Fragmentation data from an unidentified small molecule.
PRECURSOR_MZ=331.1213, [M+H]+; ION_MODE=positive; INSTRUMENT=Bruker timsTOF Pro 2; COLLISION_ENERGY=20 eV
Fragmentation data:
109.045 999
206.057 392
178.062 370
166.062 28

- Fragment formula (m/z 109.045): C7H6F+
- what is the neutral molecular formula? C16H15FN4O3
- Can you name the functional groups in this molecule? amide, nitrile, benzene ring, pyrimidine, aryl fluoride
- Structure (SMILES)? c1(C)c(C#N)c(=O)n(CC(=O)NCc2ccc(F)cc2)c(=O)n1C
